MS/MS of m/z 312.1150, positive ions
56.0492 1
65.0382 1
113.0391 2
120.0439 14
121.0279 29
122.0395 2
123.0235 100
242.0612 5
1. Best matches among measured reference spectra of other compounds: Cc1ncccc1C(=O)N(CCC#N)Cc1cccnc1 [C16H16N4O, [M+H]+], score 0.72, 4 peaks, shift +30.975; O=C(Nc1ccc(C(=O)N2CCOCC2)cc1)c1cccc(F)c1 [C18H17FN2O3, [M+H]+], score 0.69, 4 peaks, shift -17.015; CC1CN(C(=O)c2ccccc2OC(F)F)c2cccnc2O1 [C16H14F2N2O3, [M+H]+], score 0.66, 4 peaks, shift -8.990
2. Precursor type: [M+H]+
3. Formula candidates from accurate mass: C17H14FN3O2 (+2.3 ppm), C9H21N5O3S2 (-2.8 ppm), C15H19FNO3P (-3.0 ppm); 22 CHNOPSFCl formulas within 5 ppm
4. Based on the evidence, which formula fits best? C17H14FN3O2
5. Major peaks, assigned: 123.0235 C7H4FO+; 120.0439 C7H6NO+
6. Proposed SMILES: CCc1nnc(-c2ccc(NC(=O)c3ccc(F)cc3)cc2)o1
7. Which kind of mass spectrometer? Orbitrap ID-X
8. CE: NCE 60
